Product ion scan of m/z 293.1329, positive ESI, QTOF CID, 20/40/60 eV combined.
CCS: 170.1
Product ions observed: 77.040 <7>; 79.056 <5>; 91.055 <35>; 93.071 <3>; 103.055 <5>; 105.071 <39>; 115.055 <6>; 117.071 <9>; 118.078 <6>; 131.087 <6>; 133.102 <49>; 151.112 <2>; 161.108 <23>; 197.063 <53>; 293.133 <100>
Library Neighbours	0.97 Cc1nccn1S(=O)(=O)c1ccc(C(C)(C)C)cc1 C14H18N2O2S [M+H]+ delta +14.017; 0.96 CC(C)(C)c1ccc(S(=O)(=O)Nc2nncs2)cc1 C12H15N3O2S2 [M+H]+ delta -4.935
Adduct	[M+H]+
Formula	C15H20N2O2S
Diagnostic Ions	77.040 = phenyl
Rdbe	7
Smiles	CCc1nccn1S(=O)(=O)c1ccc(C(C)(C)C)cc1
